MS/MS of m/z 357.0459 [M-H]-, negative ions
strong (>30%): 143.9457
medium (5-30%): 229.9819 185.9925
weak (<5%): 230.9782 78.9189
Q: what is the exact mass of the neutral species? 358.0528. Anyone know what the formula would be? C14H19BrN2O4. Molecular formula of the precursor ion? C14H18BrN2O4-. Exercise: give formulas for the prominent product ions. 230.9782 C7H8BrN2O2-; 185.9925 C7H9BrN-; 143.9457 C4H3BrN-. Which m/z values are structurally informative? 78.9189 = bromide. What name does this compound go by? 2-{4-[4-bromo-1-(propan-2-yl)-1H-pyrrole-2-carbonyl]morpholin-2-yl}acetic acid. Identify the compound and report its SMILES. CC(C)n1cc(Br)cc1C(=O)N1CCOC(CC(=O)O)C1. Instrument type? Bruker timsTOF Pro 2. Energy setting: 40 eV. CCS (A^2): 176.5.
